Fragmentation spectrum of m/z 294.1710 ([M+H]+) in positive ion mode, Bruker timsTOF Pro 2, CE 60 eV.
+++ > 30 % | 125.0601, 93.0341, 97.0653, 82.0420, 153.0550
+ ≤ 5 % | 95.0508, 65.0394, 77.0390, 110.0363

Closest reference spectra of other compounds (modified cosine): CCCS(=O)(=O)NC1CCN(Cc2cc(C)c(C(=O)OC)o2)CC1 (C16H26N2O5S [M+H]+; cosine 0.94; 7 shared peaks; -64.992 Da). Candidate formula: C16H23NO4. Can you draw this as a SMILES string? COC(=O)c1oc(CN(CC2CCOC2)C2CC2)cc1C. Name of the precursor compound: methyl 5-({cyclopropyl[(oxolan-3-yl)methyl]amino}methyl)-3-methylfuran-2-carboxylate.
